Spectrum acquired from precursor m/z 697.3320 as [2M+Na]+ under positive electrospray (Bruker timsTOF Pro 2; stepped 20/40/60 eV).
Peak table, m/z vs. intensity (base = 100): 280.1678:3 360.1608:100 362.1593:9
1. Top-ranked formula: C18H27NO3S
2. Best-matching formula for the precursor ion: C36H54N2NaO6S2+
3. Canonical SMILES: CCCC(C(=O)NC1CCCC(S(C)(=O)=O)C1)c1ccccc1
